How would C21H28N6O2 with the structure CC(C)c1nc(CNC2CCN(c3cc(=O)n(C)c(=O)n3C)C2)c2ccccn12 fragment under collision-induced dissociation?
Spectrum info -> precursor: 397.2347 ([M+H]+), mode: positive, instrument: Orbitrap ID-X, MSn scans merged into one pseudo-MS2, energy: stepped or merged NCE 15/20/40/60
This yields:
m/e	rel_int	label
51.023	134	C4H3+
78.034	182	C5H4N+
96.044	404
104.049	1000
122.060	37
173.107	925	C11H13N2+
